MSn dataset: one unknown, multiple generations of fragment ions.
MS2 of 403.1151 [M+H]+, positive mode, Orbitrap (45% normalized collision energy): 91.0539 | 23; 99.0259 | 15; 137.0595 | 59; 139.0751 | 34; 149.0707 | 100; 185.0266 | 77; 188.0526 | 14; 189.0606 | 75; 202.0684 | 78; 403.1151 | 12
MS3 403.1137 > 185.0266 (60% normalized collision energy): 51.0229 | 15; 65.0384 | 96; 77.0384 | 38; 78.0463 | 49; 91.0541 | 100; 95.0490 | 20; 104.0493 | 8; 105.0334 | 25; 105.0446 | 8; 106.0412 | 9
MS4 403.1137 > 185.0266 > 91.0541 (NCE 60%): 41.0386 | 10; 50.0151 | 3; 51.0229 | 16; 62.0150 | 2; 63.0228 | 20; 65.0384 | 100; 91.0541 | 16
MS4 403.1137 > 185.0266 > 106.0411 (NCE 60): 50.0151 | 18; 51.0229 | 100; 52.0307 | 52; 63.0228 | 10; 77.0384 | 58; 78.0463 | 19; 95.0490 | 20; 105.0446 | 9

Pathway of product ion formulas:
C20H23N2O3S2+ -(C12H14N2S)-> C8H9O3S+ -(CH2O3S)-> C7H7+
C20H23N2O3S2+ -(C12H14N2S)-> C8H9O3S+ -(CH3O2S)-> C7H6O+
formula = C20H22N2O3S2
smiles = c1ccc(-c2nc(C)c(CCNS(=O)(=O)c3ccc(OC)c(C)c3)s2)cc1
